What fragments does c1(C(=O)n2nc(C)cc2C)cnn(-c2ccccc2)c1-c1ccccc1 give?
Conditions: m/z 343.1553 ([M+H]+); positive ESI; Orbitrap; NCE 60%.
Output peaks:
+++ (above 30% of base peak): [116.0493, 247.0865 [C16H11N2O+]]
++ (5-30%): [95.0490, 97.0759 [C5H9N2+], 165.0699, 180.0808, 218.0839 [C15H10N2+], 219.0918 [C15H11N2+]]
